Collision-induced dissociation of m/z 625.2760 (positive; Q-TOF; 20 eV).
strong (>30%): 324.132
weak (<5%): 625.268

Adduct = [2M+Na]+
Formula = C16H19N3O3
